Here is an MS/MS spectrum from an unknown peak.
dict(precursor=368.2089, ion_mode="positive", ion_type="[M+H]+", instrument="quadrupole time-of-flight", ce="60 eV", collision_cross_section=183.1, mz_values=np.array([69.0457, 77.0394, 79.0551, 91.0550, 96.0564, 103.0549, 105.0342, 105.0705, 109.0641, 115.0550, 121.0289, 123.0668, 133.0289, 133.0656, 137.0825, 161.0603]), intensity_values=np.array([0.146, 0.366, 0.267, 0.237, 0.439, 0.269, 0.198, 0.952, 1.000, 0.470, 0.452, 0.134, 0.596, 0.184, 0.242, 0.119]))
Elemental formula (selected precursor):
C20H26N5O2+
Identify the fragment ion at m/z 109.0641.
C7H9O+
The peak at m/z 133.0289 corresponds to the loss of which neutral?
C12H21N5
Diagnostic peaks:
105.0342 = benzoyl; 77.0394 = phenyl
What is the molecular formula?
C20H25N5O2
Which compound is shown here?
2-{[methyl({1-[2-(prop-2-en-1-yloxy)benzoyl]pyrrolidin-3-yl})amino]methyl}pyrimidin-4-amine
SMILES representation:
C=CCOc1ccccc1C(=O)N1CCC(N(C)Cc2nccc(N)n2)C1
